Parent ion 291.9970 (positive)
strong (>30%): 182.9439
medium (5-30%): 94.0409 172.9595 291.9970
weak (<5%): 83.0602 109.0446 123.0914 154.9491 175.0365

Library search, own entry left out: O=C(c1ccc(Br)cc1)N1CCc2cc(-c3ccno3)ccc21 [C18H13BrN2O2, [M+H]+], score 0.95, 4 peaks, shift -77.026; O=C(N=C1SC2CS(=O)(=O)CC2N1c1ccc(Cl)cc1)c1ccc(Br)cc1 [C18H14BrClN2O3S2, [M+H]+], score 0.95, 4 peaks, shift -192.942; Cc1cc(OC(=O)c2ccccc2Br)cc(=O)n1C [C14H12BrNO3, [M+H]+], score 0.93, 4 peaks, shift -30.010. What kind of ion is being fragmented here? [M+H-H2O]+. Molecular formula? C13H12BrNO3. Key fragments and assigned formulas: 182.9439 C7H4BrO+; 94.0409 C6H6O+. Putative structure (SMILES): c1ccc(C(=O)NCC(O)c2ccoc2)c(Br)c1. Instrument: Orbitrap ID-X. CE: stepped or merged NCE 20/30/60.
